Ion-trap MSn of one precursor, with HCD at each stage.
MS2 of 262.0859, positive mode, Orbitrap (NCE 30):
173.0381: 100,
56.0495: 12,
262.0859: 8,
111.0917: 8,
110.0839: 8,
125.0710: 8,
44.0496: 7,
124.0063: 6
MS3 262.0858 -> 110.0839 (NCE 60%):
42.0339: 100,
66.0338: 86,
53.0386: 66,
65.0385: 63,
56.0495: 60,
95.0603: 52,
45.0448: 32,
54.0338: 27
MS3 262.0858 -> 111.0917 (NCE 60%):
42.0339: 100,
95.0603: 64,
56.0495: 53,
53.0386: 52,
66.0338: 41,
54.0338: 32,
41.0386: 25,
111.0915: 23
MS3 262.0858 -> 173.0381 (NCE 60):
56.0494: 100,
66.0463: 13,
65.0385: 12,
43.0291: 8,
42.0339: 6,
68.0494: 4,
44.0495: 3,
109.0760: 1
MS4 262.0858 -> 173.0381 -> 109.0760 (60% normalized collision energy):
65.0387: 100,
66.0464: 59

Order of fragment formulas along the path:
C9H16N3O4S+ -(C3H6NO4S)-> C6H10N2+
C9H16N3O4S+ -(C3H5NO4S)-> C6H11N2+
C9H16N3O4S+ -(C3H7NO2)-> C6H9N2O2S+ -(O2S)-> C6H9N2+
ADDUCT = [M+H]+
FORMULA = C9H15N3O4S
SMILES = Cc1nn(C)c(C)c1S(=O)(=O)N(C)CC(=O)O
